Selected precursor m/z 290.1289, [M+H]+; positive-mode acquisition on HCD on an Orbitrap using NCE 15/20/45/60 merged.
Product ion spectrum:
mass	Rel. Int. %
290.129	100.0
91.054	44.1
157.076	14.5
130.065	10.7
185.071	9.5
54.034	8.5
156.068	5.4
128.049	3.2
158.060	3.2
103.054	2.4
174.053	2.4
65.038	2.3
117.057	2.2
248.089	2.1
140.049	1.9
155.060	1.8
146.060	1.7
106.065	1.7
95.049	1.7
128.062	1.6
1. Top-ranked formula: C18H15N3O
2. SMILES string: n1ncc(C(=O)NCc2ccccc2)cc1-c1ccccc1
